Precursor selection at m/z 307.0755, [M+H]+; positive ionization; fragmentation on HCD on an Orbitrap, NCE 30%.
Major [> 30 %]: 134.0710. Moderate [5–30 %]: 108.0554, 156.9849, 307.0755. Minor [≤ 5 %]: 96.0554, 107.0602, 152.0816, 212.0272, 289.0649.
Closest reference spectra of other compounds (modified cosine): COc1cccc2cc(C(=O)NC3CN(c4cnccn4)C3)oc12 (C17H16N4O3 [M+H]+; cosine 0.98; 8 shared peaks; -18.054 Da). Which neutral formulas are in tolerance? C10H17ClF2O6 (+0.2 ppm), C14H12ClFN4O (-0.5 ppm), C12H8F2N6O2 (+1.8 ppm), C11H12F6O3 (-2.7 ppm); 37 CHNOPSFCl formulas within 5 ppm. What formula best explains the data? C14H12ClFN4O. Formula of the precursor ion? C14H13ClFN4O+. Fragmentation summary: 289.0649 C14H11ClFN4+, 156.9849 C7H3ClFO+, 134.0710 C7H8N3+, 108.0554 C5H6N3+, 107.0602 C6H7N2+. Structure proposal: O=C(NC1CN(c2cnccn2)C1)c1cc(F)cc(Cl)c1. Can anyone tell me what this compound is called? 3-chloro-5-fluoro-N-[1-(pyrazin-2-yl)azetidin-3-yl]benzamide.
